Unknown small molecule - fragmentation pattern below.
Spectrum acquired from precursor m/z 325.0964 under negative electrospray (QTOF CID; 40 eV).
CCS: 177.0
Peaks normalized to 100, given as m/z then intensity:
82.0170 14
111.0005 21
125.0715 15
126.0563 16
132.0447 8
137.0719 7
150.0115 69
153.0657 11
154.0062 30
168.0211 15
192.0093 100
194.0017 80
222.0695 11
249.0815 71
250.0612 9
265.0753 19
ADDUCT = [M-H]-
FORMULA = C15H19ClN2O4
NAME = methyl 2-{2-[(3-chlorophenyl)formamido]acetamido}-2-methylbutanoate
SMILES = CCC(C)(NC(=O)CNC(=O)c1cccc(Cl)c1)C(=O)OC
